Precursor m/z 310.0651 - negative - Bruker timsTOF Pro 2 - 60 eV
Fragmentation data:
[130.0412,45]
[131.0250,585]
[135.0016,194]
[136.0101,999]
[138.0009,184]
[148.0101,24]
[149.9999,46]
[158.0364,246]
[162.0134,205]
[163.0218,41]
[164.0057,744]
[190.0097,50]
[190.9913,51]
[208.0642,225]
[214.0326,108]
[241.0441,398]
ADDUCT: [M-H]-
FORMULA: C16H13N3O2S
SMILES: CC(=O)Nc1nc2ccc(NC(=O)c3ccccc3)cc2s1
